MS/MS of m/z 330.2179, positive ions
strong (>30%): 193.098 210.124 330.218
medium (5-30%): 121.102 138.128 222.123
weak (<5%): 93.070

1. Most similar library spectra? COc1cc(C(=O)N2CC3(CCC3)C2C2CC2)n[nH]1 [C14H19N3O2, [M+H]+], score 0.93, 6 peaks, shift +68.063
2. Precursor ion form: [M+H-H2O]+
3. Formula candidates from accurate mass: C19H29N3O3 (+0.9 ppm), C13H30N7O2P (+3.8 ppm), C17H34NO4P (-3.9 ppm), C14H29F4N3O2 (+4.6 ppm); 19 CHNOPSFCl formulas within 10 ppm
4. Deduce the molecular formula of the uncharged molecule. C19H29N3O3
5. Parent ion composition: C19H28N3O2+
6. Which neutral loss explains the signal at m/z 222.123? C8H12
7. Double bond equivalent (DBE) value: 7
8. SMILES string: O=C(CCc1nnc(C2CCCC2)o1)N1CCC2(O)CCCCC2C1
9. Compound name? 1-(4a-hydroxy-decahydroisoquinolin-2-yl)-3-(5-cyclopentyl-1,3,4-oxadiazol-2-yl)propan-1-one
10. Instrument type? Bruker timsTOF Pro 2
11. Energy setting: 20 eV
12. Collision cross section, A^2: 190.0
